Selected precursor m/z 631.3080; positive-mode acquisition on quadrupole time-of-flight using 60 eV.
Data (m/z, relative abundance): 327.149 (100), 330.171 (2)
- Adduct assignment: [2M+Na]+
- Exact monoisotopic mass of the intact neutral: 304.1587
- Chemical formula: C17H21FN2O2
